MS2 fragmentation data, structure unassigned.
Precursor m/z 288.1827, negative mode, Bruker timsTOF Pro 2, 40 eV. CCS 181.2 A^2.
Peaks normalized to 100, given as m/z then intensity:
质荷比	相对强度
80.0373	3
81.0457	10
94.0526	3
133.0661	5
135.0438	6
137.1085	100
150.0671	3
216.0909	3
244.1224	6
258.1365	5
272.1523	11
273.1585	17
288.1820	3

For [M-H]- the neutral molecule weighs 288.1827 + 1.0073 = 289.1900.
8 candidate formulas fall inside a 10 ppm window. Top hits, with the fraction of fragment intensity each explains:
C15H23N5O -1.0 ppm, 98%
C10H23F4N5 +3.5 ppm, 23%
C12H24FN5O2 -4.9 ppm, 82%
C13H28N3O2P -6.7 ppm, 80%
C14H28ClN3O -7.3 ppm, 80%
Most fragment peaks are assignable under C15H23N5O, so it is kept (-1.0 ppm, RDBE 7).
Fragment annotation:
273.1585 C14H19N5O-, loss of a methyl radical (CH3)
272.1523 C14H18N5O-, loss of CH4
137.1085 C8H13N2-, loss of C7H9N3O
135.0438 C6H5N3O-, loss of C9H17N2
81.0457 C4H5N2-, loss of C11H17N3O
Hence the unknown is N(C(=O)c1cn(CCCC)nc1C)c1cnn(C)c1CC, corresponding to C15H23N5O.
